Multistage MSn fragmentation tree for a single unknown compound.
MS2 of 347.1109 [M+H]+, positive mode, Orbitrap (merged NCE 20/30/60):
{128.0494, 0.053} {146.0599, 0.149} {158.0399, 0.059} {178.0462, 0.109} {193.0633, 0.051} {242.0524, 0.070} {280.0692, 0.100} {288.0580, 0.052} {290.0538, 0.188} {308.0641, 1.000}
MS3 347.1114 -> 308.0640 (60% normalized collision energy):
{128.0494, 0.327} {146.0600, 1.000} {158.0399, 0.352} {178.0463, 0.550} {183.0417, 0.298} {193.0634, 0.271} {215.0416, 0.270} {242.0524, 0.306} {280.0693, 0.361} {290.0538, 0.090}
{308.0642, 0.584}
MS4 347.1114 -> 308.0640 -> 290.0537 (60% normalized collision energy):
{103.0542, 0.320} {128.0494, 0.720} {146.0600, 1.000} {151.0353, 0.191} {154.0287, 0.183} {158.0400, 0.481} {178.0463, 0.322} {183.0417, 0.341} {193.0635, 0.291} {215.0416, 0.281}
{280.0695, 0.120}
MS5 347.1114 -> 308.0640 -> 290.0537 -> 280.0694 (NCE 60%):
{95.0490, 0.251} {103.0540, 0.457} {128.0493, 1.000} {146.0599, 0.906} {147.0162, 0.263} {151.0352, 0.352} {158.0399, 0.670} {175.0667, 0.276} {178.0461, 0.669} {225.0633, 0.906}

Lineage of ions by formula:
C17H14F3N4O+ -(FH6N)-> C17H8F2N3O+ -(H2O)-> C17H6F2N3+
Which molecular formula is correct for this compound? C17H13F3N4O
Canonical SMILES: C=CCNC(=O)c1cnn2c(C(F)(F)F)cc(-c3ccccc3)nc12
